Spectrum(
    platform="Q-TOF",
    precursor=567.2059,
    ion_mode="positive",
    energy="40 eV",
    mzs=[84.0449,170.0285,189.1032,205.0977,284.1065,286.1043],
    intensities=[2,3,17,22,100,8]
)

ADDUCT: [2M+H]+
NEUTRAL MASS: 283.0991
FORMULA: C12H17N3O3S
PRECURSOR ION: C24H35N6O6S2+
FRAGMENTS: 284.1065 C12H18N3O3S+; 189.1032 C11H13N2O+
NAME: N-{[4-(methylsulfamoyl)phenyl]methyl}azetidine-1-carboxamide
SMILES: CNS(=O)(=O)c1ccc(CNC(=O)N2CCC2)cc1
